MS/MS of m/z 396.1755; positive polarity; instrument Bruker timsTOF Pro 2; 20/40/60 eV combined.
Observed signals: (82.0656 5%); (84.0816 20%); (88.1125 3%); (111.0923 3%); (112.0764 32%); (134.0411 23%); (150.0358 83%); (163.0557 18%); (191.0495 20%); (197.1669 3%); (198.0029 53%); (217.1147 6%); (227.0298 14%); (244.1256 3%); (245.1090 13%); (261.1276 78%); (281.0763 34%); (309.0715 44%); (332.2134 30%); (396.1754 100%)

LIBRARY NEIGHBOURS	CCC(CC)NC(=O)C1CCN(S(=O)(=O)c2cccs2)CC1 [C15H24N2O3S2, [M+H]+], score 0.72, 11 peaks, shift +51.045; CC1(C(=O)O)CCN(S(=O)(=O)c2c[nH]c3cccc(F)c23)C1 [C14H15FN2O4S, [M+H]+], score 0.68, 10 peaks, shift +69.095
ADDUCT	[M+H]+
NEUTRAL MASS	395.1679
FORMULA	C19H26FN3O3S
PRECURSOR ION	C19H27FN3O3S+
RDBE	8
GROUPS	amide, sulfonamide, benzene ring, indole, piperidine, aryl fluoride
SMILES	CC(C)C(C)NC(=O)C1CCN(S(=O)(=O)c2c[nH]c3cccc(F)c23)CC1
NAME	1-[(4-fluoro-1H-indol-3-yl)sulfonyl]-N-(3-methylbutan-2-yl)piperidine-4-carboxamide
